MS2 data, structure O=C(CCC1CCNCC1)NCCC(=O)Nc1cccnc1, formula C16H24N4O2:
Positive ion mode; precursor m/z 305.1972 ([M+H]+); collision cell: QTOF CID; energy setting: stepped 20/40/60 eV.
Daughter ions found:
95.0604  43.9 | 122.0967  39.1 | 140.1074  32.2 | 149.0710  11.4 | 166.0982  30.3 | 211.1449  11.1 | 305.1979  100.0
Collision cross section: 165.9
